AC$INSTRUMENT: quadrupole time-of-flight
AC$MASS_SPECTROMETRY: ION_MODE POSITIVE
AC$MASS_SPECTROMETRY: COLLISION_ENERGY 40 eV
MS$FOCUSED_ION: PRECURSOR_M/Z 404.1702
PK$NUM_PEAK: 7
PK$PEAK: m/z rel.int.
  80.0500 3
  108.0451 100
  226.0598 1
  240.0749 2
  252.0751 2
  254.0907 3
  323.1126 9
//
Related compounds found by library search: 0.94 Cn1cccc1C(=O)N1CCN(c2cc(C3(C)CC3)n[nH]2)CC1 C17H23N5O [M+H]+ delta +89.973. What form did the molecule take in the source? [M+H]+. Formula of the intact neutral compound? C20H20F3N5O. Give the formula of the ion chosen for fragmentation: C20H21F3N5O+. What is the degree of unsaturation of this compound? 12. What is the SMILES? Cn1cccc1C(=O)N1CCCN(c2nc(C(F)(F)F)nc3ccccc23)CC1.
